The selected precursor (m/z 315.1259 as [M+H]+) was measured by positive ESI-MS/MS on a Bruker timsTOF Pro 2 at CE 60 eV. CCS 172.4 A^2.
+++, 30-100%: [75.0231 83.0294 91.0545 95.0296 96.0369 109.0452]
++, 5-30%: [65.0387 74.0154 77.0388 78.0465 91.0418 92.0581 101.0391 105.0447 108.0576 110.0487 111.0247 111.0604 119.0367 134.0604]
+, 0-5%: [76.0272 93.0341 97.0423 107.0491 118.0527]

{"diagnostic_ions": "109.0452 = fluorobenzyl; 77.0388 = phenyl", "formula": "C16H15FN4O2", "smiles": "COc1cccc(-c2nnn(CCOc3ccccc3F)n2)c1"}
